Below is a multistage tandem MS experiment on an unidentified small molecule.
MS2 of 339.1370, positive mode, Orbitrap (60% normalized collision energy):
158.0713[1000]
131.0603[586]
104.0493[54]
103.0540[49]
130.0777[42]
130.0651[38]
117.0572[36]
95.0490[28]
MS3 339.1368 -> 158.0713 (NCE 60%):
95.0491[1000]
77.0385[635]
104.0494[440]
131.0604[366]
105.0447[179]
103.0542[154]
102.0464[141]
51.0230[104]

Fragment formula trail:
C19H20ClN4+ -(C10H12ClN)-> C9H8N3+
1. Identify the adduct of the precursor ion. [M+H]+
2. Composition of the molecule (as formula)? C19H19ClN4
3. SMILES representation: Clc1cccc(C2(CNC(c3ccccc3)c3ncn[nH]3)CC2)c1
